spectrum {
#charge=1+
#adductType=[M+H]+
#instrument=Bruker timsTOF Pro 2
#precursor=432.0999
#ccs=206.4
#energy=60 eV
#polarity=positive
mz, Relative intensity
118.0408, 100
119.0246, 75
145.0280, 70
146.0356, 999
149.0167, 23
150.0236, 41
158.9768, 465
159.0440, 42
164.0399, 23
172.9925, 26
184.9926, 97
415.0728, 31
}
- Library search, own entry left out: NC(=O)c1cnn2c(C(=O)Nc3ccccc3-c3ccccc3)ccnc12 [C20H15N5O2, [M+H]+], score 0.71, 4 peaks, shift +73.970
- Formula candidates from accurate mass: C15H22Cl2F3N5S (+0.3 ppm), C20H19Cl2N5O2 (+2.4 ppm), C14H21Cl2F2N5O4 (-2.9 ppm), C12H22F4NO9P (-9.8 ppm); 264 CHNOPSFCl formulas within 10 ppm
- Which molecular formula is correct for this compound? C20H19Cl2N5O2
- Functional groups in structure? amide, benzene ring, piperidine, pyrazole, pyrimidine, aryl chloride
- Proposed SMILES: NC(=O)c1cnn2c(C(=O)N3CCC(Cc4cc(Cl)ccc4Cl)CC3)ccnc12
